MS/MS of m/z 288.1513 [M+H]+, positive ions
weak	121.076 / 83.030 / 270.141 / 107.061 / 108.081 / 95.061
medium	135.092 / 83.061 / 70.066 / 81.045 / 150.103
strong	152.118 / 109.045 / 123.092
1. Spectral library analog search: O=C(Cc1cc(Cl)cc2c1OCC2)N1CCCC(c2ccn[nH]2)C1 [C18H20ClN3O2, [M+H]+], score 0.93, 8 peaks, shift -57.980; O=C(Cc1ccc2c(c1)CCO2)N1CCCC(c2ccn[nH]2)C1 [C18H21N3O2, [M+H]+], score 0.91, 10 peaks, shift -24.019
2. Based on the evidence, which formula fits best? C16H18FN3O
3. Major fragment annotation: 152.118 C8H14N3+, 123.092 C7H11N2+, 109.045 C7H6F+
4. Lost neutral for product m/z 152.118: C8H5FO
5. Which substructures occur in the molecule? amide, benzene ring, piperidine, pyrazole, aryl fluoride
6. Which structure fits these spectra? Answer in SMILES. c1(C2CCCN(C(=O)Cc3cccc(F)c3)C2)ccn[nH]1
7. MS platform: Bruker timsTOF Pro 2
8. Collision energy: 40 eV
9. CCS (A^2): 160.7
